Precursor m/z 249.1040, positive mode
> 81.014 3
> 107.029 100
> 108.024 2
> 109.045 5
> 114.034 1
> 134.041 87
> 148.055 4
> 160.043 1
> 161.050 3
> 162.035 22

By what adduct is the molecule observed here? [M+H]+. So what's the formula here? C13H13FN2O2. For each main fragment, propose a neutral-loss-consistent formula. 162.035 C9H5FNO+; 134.041 C8H5FN+; 109.045 C7H6F+. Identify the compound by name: 6-fluoro-N-(oxolan-3-yl)-1H-indole-3-carboxamide. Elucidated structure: O=C(NC1CCOC1)c1c[nH]c2cc(F)ccc12. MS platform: Bruker timsTOF Pro 2. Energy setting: 60 eV. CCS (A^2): 152.4.
